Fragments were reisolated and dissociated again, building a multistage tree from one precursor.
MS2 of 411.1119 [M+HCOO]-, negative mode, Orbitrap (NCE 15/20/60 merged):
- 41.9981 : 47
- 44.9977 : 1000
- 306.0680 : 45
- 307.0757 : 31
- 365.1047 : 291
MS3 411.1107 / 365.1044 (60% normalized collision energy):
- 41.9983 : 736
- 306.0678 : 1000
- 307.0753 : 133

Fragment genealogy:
C22H20ClN2O4-, minus CH2O2 gives C21H18ClN2O2-
FORMULA: C21H19ClN2O2
SMILES: COc1ccc(Cc2ccc(NC(N)=O)cc2)cc1-c1cccc(Cl)c1
